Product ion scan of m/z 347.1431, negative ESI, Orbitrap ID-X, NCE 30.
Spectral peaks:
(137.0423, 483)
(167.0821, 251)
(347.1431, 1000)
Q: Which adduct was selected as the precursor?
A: [M-H]-
Q: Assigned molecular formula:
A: C18H24N2O3S
Q: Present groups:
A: amide; thiophene
Q: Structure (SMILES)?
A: c1(C)noc(C)c1CCC(=O)NCC1(c2ccsc2)CCOCC1
